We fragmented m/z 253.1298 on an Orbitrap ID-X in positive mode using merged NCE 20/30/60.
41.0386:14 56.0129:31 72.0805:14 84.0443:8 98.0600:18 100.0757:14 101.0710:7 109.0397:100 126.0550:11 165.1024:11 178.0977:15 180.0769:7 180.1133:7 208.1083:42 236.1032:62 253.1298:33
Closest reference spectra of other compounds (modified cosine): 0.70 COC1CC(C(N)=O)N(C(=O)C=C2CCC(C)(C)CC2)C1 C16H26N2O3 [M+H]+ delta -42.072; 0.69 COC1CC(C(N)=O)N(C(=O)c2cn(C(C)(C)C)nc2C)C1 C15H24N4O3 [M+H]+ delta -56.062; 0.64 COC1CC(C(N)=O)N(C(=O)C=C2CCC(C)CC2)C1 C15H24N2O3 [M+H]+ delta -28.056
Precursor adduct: [M+H]+
Formulas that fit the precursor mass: C11H16N4O3 (+1.1 ppm), C9H18F2N4S (+2.0 ppm), C8H17FN4O4 (-3.4 ppm), C6H17ClN8O (+4.5 ppm); 5 CHNOPSFCl formulas within 5 ppm
Chemical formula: C11H16N4O3
Top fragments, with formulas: 236.1032 C11H14N3O3+; 208.1083 C10H14N3O2+; 178.0977 C9H12N3O+; 109.0397 C5H5N2O+; 100.0757 C5H10NO+; 98.0600 C5H8NO+; 72.0805 C4H10N+; 56.0129 C2H2NO+
What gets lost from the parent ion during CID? H3N (ammonia) to 236.1032, CH3NO (formamide (or NH3 + CO)) to 208.1083
Connectivity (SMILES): CC1CN(C(N)=O)CC(c2nc(C3CC3)no2)O1
